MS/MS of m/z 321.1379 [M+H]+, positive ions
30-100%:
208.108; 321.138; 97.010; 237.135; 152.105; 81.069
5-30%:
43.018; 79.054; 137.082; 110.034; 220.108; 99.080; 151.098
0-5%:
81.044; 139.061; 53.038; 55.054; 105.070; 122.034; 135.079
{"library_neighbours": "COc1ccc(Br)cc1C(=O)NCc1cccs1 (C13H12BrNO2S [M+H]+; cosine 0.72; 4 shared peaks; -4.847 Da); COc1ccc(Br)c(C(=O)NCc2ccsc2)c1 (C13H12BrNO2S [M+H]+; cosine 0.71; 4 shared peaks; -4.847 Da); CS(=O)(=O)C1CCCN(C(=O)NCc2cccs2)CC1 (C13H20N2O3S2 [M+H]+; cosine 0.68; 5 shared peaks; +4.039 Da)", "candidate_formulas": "C15H20N4O2S (-0.2 ppm), C10H23F2N2O5P (-2.0 ppm), C11H23ClF2N2O4 (-2.6 ppm), C14H24O6S (+3.9 ppm); 23 CHNOPSFCl formulas within 5 ppm", "formula": "C15H20N4O2S", "precursor_ion": "C15H21N4O2S+", "fragments": "237.135 C11H17N4O2+, 208.108 C10H14N3O2+, 152.105 C7H12N4+, 97.010 C5H5S+, 81.069 C6H9+", "smiles": "O=C(NCc1cccs1)Nc1cnn(CC2CCCCO2)c1", "instrument": "Orbitrap ID-X", "collision_energy": "merged NCE 20/30/60"}
